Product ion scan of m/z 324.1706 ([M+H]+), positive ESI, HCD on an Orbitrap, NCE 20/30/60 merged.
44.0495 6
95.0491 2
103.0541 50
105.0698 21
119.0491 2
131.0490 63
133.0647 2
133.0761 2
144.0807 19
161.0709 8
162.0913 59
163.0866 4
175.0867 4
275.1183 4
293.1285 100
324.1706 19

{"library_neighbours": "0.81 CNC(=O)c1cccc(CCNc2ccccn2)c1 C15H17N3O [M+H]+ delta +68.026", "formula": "C19H21N3O2", "smiles": "CNCCc1ccccc1C(=O)Nc1ccc2c(c1)CCC(=O)N2"}
